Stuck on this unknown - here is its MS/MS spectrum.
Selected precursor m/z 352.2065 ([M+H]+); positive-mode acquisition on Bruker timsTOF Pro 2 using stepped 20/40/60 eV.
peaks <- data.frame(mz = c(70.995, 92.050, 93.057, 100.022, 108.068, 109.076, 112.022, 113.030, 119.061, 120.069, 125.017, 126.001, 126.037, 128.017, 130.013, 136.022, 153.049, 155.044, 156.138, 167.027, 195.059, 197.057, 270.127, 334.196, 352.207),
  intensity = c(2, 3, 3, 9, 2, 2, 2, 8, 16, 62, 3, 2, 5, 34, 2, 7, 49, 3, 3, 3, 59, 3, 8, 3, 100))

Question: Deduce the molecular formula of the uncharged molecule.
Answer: C18H29N3O2S
Question: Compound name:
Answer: N-(4-{[cyclohexyl(2-hydroxypropyl)amino]methyl}-1,3-thiazol-2-yl)-N-cyclopropylacetamide
Question: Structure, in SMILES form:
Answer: CC(=O)N(c1nc(CN(CC(C)O)C2CCCCC2)cs1)C1CC1
